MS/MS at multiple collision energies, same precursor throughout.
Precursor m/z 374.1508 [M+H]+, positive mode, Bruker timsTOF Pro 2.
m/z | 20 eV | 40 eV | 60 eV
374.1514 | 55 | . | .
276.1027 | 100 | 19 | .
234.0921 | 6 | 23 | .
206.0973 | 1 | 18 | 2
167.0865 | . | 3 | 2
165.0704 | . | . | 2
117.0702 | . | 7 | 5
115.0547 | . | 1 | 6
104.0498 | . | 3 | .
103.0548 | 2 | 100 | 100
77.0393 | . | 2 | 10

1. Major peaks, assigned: 276.1027 C18H14NO2+; 234.0921 C16H12NO+; 206.0973 C15H12N+; 77.0393 C6H5+
2. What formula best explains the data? C22H19N3O3
3. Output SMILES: Cc1cc(NC(=O)CCc2nc(-c3ccccc3)c(-c3ccccc3)o2)no1
